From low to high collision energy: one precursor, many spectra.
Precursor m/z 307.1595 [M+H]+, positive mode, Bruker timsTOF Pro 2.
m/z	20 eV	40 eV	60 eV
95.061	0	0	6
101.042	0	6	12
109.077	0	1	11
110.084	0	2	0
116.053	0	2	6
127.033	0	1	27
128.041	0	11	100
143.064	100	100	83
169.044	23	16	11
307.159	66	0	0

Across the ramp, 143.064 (C6H11N2S+) is the base peak at the low end and 128.041 (C5H8N2S+) at the high end.
1. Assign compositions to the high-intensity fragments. 169.044 C7H9N2OS+; 143.064 C6H11N2S+; 128.041 C5H8N2S+; 127.033 C5H7N2S+; 109.077 C6H9N2+
2. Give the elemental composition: C15H22N4OS
3. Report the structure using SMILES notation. CCc1nc(NC(=O)NCC2CCC(C#N)CC2)sc1C
